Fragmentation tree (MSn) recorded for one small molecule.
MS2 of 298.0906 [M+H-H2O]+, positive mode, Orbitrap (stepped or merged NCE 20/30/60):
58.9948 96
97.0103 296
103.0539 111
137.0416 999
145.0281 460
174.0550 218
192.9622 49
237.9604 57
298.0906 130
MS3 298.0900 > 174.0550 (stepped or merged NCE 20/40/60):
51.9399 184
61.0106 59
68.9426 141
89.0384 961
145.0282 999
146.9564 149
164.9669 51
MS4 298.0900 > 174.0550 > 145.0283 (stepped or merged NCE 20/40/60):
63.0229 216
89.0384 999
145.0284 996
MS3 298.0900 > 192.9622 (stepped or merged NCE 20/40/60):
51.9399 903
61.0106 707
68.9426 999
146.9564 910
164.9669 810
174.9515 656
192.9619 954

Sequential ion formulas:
C17H16NO2S+ -(C7H8S)-> C10H8NO2+ -(CH3N)-> C9H5O2+
FORMULA: C17H17NO3S
SMILES: c1cccc2cc(C(=O)NCC(C)(O)Cc3ccsc3)oc12
